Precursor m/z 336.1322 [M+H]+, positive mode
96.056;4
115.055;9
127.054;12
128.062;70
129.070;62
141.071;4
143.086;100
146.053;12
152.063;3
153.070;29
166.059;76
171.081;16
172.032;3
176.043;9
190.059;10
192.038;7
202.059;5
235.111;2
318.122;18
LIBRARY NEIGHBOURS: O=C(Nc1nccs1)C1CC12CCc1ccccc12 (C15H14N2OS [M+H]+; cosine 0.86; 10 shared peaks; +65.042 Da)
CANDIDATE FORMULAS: C17H16F3N3O (+1.1 ppm), C12H25ClF2NO3P (+6.1 ppm), C15H18FN5OS (+9.9 ppm); 60 CHNOPSFCl formulas within 10 ppm
FORMULA: C17H16F3N3O
RDBE: 10
SMILES: O=C(Nc1ccn(CC(F)(F)F)n1)C1CC12CCc1ccccc12
INSTRUMENT: Bruker timsTOF Pro 2
COLLISION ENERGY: 40 eV
CCS: 176.0
